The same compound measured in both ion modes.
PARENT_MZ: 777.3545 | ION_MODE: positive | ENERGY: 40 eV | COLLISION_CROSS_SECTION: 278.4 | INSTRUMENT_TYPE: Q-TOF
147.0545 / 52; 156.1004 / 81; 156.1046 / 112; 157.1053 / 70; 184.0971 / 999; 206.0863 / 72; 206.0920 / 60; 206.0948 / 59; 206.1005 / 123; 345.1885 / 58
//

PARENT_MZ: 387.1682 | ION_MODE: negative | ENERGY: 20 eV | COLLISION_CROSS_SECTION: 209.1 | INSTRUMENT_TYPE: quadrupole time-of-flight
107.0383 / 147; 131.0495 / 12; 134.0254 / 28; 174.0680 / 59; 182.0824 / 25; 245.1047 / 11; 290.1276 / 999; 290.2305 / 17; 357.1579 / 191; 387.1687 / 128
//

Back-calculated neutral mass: 388.1736 from 777.3545 as [2M+H]+, 388.1755 from 387.1682 as [M-H]-.
{"formula": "C19H24N4O5", "fragments": "from the [2M+H]+ precursor, 206.0920 C10H12N3O2+, 184.0971 C9H14NO3+, 147.0545 C8H7N2O+", "name": "N-{4-[(5-methyl-1,2,4-oxadiazol-3-yl)methoxy]phenyl}-2-[(oxan-4-yl)formamido]propanamide", "smiles": "Cc1nc(COc2ccc(NC(=O)C(C)NC(=O)C3CCOCC3)cc2)no1"}
